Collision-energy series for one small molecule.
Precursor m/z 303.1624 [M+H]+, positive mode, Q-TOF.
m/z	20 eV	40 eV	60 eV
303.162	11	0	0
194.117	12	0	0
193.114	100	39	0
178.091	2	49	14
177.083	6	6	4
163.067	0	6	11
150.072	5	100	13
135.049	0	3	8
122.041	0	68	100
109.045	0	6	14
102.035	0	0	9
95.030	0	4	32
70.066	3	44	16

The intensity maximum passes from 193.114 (C11H14FN2+) at low energy to 122.041 (C7H5FN+) at high energy.
FRAGMENTS: 193.114 C11H14FN2+; 178.091 C10H11FN2+; 163.067 C9H8FN2+; 150.072 C9H9FN+; 122.041 C7H5FN+; 109.045 C7H6F+; 95.030 C6H4F+; 70.066 C4H8N+
FORMULA: C16H19FN4O
SMILES: C1CC1c1nc(CN2CCN(c3ccccc3F)CC2)no1
